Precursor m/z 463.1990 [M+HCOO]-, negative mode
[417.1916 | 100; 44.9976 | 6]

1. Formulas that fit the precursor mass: C24H26N4O3 (+0.7 ppm), C21H27FN4O4 (-2.0 ppm), C12H26F4N10S (+2.2 ppm), C22H31N2O4P (-3.2 ppm), C12H30N6O10 (-3.7 ppm); 64 CHNOPSFCl formulas within 5 ppm
2. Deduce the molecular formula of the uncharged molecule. C24H26N4O3
3. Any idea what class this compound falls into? Organoheterocyclic compounds > Azoles > Pyrazoles
4. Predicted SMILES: COc1ccc(-c2n[nH]c(C)c2CC(=O)NCCc2c[nH]c3ccc(OC)cc23)cc1
5. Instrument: Orbitrap ID-X
6. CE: NCE 20%
